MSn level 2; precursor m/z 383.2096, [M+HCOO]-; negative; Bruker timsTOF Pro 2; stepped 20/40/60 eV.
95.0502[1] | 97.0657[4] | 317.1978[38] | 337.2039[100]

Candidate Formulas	C17H27FN4O2 (-1.2 ppm), C18H31N2O2P (-2.7 ppm), C15H26F4N4 (+6.0 ppm), C13H31N4O4P (+9.2 ppm); 24 CHNOPSFCl formulas within 10 ppm
Formula	C17H27FN4O2
Groups	amide, alcohol, tertiary amine, pyrrolidine, imidazole
Smiles	Cn1ccnc1CN1CC(F)CC1CNC(=O)C1(O)CCCCC1
